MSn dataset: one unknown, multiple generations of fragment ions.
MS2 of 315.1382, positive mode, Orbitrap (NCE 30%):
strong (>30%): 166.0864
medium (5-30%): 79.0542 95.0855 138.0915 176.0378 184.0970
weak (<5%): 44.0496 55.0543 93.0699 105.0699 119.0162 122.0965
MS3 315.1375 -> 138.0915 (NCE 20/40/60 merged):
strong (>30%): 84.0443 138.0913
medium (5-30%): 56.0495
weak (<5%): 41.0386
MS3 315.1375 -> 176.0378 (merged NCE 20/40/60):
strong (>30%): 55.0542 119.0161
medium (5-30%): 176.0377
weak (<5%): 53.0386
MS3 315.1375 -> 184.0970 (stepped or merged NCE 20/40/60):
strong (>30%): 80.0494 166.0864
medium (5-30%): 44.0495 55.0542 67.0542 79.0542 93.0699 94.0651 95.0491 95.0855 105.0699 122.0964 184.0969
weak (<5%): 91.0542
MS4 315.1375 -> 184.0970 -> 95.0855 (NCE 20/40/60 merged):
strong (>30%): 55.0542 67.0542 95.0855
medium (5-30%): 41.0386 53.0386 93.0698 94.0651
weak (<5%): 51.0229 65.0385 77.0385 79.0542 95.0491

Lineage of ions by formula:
C14H23N2O4S+ -(C6H11NO3S)-> C8H12NO+
C14H23N2O4S+ -(C8H13NO)-> C6H10NO3S+
Ion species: [M+H]+
What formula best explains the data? C14H22N2O4S
Best-matching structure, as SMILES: CN(C(=O)N1CC2C3CCC(O3)C2C1)C1CCS(=O)(=O)C1
